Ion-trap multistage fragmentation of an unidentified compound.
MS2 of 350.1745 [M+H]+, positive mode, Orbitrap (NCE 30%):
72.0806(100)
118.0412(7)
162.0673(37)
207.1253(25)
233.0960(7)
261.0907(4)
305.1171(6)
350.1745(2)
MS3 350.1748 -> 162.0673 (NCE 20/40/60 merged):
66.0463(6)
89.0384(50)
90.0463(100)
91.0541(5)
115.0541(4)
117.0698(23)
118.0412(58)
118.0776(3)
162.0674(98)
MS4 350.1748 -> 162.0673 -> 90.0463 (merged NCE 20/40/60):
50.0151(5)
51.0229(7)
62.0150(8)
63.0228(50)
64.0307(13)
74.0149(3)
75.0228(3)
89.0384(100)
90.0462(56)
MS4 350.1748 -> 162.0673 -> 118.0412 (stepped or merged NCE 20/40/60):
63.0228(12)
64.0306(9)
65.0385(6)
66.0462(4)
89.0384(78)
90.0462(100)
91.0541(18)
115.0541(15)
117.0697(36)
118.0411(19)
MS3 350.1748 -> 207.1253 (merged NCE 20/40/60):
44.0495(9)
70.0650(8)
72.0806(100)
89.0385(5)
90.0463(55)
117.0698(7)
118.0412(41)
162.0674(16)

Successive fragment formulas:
C22H24NO3+ -(C12H14NO)-> C10H10O2+ -(C3H4O2)-> C7H6+
C22H24NO3+ -(C12H14NO)-> C10H10O2+ -(C2H4O)-> C8H6O+
C22H24NO3+ -(C10H7O)-> C12H17NO2+
formula: C22H23NO3
smiles: CN(C)CCOC(=O)c1ccc(COc2cccc3ccccc23)cc1
